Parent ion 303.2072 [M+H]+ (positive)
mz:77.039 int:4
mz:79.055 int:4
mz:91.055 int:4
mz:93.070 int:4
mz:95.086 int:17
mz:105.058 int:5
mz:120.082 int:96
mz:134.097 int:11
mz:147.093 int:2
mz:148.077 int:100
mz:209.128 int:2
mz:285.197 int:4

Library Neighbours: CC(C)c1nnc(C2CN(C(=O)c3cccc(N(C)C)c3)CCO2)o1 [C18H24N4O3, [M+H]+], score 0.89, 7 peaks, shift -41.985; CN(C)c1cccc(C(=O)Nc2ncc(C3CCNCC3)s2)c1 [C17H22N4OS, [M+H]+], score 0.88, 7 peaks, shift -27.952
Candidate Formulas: C11H26N8S (-0.6 ppm), C18H26N2O2 (+1.6 ppm), C16H31O3P (-3.8 ppm), C13H27ClN6 (+4.5 ppm); 11 CHNOPSFCl formulas within 10 ppm
Formula: C18H26N2O2
Fragments: 148.077 C9H10NO+; 134.097 C9H12N+; 120.082 C8H10N+; 105.058 C7H7N+; 95.086 C7H11+
Smiles: CN(C)c1cccc(C(=O)N2CCOC3(CCCCC3)C2)c1
Name: N,N-dimethyl-3-{1-oxa-4-azaspiro[5.5]undecane-4-carbonyl}aniline
Instrument: Bruker timsTOF Pro 2
Collision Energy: 40 eV
Ccs: 174.9
